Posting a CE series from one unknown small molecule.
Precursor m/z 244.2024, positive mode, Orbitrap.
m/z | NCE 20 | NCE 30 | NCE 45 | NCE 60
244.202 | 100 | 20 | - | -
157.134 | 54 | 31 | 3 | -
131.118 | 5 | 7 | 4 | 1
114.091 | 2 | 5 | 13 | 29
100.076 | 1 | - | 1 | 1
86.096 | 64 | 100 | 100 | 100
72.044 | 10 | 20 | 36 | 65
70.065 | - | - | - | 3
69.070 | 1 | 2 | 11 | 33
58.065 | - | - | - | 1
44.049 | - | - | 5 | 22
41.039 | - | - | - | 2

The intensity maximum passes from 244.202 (C12H26N3O2+) at low energy to 86.096 (C5H12N+) at high energy.
Adduct	[M+H]+
Fragments	157.134 C8H17N2O+; 114.091 C6H12NO+; 86.096 C5H12N+; 72.044 C3H6NO+; 69.070 C5H9+; 44.049 C2H6N+
Formula	C12H25N3O2
Smiles	CCC(C)C(N)C(=O)NCCN1CCOCC1
